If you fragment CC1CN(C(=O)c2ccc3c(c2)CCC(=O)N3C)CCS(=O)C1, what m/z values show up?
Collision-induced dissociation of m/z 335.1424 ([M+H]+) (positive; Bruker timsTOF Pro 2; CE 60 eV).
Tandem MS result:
- 91.0550[0.39] (C7H7+)
- 115.0549[0.27] (C9H7+)
- 117.0581[0.87] (C8H7N+)
- 131.0730[0.22] (C9H9N+)
- 132.0812[0.82] (C9H10N+)
- 142.0660[0.21] (C10H8N+)
- 160.0763[0.58] (C10H10NO+)
- 188.0710[1.00] (C11H10NO2+)
